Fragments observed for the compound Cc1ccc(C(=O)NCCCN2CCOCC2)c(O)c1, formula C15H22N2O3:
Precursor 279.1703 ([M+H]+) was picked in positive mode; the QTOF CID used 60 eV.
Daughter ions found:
big peaks | 77.0385 [C6H5+], 107.0495 [C7H7O+], 135.0445 [C8H7O2+]
mid-size peaks | 79.0540 [C6H7+], 100.0760 [C5H10NO+]
small peaks | 128.1070 [C7H14NO+]
